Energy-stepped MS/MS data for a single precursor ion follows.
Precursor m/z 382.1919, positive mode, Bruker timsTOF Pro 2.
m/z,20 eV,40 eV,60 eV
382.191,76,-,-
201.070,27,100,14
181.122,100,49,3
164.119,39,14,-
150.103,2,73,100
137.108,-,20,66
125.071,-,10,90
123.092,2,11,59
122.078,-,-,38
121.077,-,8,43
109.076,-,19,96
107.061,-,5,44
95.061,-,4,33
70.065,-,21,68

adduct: [M+H]+
fragments: 164.119 C9H14N3+, 150.103 C8H12N3+, 137.108 C8H13N2+, 125.071 C6H9N2O+, 123.092 C7H11N2+, 121.077 C7H9N2+, 109.076 C6H9N2+, 107.061 C6H7N2+
formula: C17H27N5O3S
smiles: CCc1nn(C)c(CC)c1S(=O)(=O)N1CCOC(c2cnn(CC)c2)C1
